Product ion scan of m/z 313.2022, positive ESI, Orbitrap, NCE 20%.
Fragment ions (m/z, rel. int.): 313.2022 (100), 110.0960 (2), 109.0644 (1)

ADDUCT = [M+H]+
NEUTRAL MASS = 312.1950
FORMULA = C18H24N4O
RDBE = 9
SMILES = CCc1ccc(CCNC(=O)C2CCCc3nnn(C)c32)cc1
